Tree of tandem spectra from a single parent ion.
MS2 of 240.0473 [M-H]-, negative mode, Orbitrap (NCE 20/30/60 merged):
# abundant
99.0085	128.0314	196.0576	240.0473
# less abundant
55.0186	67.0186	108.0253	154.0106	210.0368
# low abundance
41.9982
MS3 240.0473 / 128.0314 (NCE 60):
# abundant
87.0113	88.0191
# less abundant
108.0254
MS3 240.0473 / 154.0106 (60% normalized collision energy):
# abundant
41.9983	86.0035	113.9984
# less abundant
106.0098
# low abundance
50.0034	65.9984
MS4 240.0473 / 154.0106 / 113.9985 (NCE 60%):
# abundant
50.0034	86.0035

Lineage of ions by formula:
C11H8F2NO3-, minus C5H4O3 gives C6H4F2N-
C11H8F2NO3-, minus C4H6O2 gives C7H2F2NO-
Formula	C11H9F2NO3
Smiles	O=C(O)C1CC(=O)N(c2cc(F)cc(F)c2)C1
